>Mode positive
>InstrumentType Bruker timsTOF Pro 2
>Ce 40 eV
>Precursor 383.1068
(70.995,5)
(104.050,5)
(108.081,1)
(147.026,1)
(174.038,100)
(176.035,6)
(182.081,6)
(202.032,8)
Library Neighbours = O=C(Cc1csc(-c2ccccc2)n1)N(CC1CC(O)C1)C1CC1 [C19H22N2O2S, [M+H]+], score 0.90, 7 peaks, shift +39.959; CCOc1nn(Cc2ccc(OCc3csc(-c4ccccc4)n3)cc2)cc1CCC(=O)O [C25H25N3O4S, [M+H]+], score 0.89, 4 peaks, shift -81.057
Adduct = [M+H]+
Neutral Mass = 382.0987
Formula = C20H18N2O4S
Fragments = 202.032 C11H8NOS+, 182.081 C9H12NO3+, 176.035 C9H6NO3+, 174.038 C10H8NS+, 104.050 C7H6N+
Groups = carboxylic acid, amide, benzene ring, thiazole
Smiles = Cc1cc(OCC(=O)O)ccc1NC(=O)Cc1csc(-c2ccccc2)n1
